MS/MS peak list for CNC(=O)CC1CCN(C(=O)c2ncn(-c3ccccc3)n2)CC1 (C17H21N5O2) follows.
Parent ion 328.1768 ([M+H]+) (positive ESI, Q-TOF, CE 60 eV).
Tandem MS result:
strong (>30%): 172.051 [C9H6N3O+] 117.045
medium (5-30%): 92.051 [C6H6N+] 77.040 [C6H5+]
weak (<5%): 190.062 145.041 144.056 [C8H6N3+] 90.035 [C6H4N+]
Collision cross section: 182.3
